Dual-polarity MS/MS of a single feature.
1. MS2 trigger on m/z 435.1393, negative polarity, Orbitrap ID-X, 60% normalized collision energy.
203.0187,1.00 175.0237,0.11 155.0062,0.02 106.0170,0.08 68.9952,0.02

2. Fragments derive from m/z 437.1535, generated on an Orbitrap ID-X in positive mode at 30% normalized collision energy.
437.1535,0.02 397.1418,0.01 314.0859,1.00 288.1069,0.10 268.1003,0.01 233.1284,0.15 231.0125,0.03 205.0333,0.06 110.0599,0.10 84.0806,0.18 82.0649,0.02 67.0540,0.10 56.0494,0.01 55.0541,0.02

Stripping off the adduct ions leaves 436.1466 from 435.1393 as [M-H]-, 436.1462 from 437.1535 as [M+H]+.
FORMULA: C19H19F3N6O3
FRAGMENTS: from the [M-H]- precursor, 203.0187 C6H2F3N4O-; 175.0237 C5H2F3N4-
SMILES: COc1ccccc1NC(=O)N1CCC(COc2ccc3nnc(C(F)(F)F)n3n2)C1
